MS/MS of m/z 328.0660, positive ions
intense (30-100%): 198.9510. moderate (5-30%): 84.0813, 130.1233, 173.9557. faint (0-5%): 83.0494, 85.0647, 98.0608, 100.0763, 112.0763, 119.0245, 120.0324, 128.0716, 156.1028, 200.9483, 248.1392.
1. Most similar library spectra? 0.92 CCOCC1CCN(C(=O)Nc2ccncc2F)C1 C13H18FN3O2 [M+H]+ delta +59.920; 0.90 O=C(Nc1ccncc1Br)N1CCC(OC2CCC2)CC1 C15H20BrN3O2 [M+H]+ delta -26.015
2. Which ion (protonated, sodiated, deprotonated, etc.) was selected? [M+H]+
3. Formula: C13H18BrN3O2
4. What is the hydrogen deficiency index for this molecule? 6
5. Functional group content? urea; pyridine; pyrrolidine; aryl bromide
6. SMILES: CCOCC1CCN(C(=O)Nc2ccncc2Br)C1
7. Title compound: N-(3-bromopyridin-4-yl)-3-(ethoxymethyl)pyrrolidine-1-carboxamide
8. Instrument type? Bruker timsTOF Pro 2
9. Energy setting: 40 eV
10. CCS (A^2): 170.2
